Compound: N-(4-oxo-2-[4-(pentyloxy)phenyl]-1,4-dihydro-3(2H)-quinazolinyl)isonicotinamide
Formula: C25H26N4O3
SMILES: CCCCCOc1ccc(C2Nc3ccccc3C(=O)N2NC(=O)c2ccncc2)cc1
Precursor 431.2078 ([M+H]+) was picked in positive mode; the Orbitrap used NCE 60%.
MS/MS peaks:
m/z 92.049 intensidad 9 "C6H6N+" / m/z 120.044 intensidad 43 "C7H6NO+" / m/z 130.028 intensidad 22 "C8H4NO+" / m/z 196.075 intensidad 6 "C13H10NO+" / m/z 224.071 intensidad 100 "C14H10NO2+" / m/z 294.150 intensidad 3 "C19H20NO2+"
